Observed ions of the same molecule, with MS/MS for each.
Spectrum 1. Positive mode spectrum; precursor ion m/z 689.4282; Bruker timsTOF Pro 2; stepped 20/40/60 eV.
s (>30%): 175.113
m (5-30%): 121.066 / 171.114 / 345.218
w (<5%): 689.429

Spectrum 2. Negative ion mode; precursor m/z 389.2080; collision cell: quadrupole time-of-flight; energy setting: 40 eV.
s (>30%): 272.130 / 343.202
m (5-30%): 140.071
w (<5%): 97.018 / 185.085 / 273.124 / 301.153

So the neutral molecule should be 344.2105 from 689.4282 as [2M+H]+; 344.2098 from 389.2080 as [M+HCOO]-.
Q: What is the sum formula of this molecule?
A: C20H28N2O3
Q: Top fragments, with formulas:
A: from the [2M+H]+ precursor, 345.218 C20H29N2O3+; 175.113 C12H15O+; 171.114 C8H15N2O2+; 121.066 C8H9O+
Q: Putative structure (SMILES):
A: COc1ccc(C2(NC(=O)C3CC(=O)N(C(C)C)C3)CCCC2)cc1
